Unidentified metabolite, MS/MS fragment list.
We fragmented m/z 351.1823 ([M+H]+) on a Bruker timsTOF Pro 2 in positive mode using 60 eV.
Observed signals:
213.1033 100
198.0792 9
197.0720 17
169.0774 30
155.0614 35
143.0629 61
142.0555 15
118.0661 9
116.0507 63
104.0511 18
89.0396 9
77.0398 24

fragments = 213.1033 C13H13N2O+; 155.0614 C10H7N2+; 143.0629 C9H7N2+
diagnostic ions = 77.0398 = phenyl
formula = C20H22N4O2
rdbe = 12
smiles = COc1ccc(N(C)C(=O)c2cc(C(C)C)n(-c3ccccc3)n2)cn1
